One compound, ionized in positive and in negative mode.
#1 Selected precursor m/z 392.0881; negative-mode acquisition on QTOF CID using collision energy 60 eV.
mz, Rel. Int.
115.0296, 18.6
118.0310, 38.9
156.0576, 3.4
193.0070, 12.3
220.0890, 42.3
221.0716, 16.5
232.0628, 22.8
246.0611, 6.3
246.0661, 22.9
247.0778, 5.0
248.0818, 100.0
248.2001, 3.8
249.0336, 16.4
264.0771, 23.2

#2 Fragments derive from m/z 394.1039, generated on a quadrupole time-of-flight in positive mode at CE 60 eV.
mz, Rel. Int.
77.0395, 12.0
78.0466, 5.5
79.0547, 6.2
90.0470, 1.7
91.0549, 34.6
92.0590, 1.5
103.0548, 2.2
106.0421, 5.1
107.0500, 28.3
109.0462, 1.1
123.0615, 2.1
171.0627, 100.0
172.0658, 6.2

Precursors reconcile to 393.0954 from 392.0881 as [M-H]-; 393.0966 from 394.1039 as [M+H]+.
FORMULA	C18H17F2N3O3S
FRAGMENTS	from the [M+H]+ precursor, 171.0627 C9H9F2O+; 79.0547 C6H7+
SMILES	CS(=O)(=O)c1ccc2ncnc(NCc3cccc(OCC(F)F)c3)c2c1
